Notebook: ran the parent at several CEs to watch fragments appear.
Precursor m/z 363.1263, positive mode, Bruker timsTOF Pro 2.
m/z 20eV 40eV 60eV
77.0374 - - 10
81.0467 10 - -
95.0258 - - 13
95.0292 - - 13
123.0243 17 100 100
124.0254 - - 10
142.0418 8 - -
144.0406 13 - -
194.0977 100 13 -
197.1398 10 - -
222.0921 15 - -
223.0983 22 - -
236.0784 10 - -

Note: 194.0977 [C11H13FNO+] is the top peak at low CE, replaced by 123.0243 [C7H4FO+] once the energy is high.
How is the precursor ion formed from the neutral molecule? [M+H]+. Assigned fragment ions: 223.0983 C12H16ClN2+, 222.0921 C12H13FNO2+, 194.0977 C11H13FNO+, 123.0243 C7H4FO+, 95.0292 C6H4F+. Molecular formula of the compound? C19H20ClFN2O2. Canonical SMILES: CC(C)C(NC(=O)c1ccccc1F)C(=O)NCc1cccc(Cl)c1. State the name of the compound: (2S)-N-[(3-chlorophenyl)methyl]-2-[(2-fluorophenyl)formamido]-3-methylbutanamide.
